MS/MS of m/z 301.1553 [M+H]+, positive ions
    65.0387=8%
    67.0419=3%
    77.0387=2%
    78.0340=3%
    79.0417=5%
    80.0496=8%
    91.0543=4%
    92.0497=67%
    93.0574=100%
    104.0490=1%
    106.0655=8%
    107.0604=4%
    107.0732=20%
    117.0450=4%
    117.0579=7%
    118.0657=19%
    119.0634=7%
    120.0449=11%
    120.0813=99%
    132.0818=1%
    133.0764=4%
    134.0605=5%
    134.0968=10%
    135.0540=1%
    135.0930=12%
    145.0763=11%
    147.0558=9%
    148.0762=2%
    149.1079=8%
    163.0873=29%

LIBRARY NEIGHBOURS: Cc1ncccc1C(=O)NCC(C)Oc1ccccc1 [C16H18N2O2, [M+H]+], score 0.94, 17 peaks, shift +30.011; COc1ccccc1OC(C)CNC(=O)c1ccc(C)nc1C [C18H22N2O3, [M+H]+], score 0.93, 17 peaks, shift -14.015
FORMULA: C17H20N2O3
RDBE: 9
GROUPS: amide; methoxy; benzene ring; pyridine
SMILES: COc1ccccc1OC(C)CNC(=O)c1cccnc1C
INSTRUMENT: Bruker timsTOF Pro 2
COLLISION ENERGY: 60 eV
CCS: 169.2
